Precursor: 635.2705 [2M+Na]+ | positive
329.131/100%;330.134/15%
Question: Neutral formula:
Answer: C16H22N2O2S
Question: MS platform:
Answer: Bruker timsTOF Pro 2
Question: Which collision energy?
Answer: 60 eV
Question: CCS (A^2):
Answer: 257.1
